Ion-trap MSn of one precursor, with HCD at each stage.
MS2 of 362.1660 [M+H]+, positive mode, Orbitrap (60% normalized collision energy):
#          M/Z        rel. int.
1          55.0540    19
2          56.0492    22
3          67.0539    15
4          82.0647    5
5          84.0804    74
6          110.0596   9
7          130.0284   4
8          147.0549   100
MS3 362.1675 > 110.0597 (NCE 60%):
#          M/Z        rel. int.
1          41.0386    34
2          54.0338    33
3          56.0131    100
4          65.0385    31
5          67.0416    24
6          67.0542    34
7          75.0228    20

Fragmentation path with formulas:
C19H22F2N3O2+ -(C13H14F2N2O)-> C6H8NO+
1. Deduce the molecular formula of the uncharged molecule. C19H21F2N3O2
2. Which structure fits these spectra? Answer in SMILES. O=C(CC1CC(F)(F)C1)N1CCC(n2cnc3ccccc3c2=O)CC1
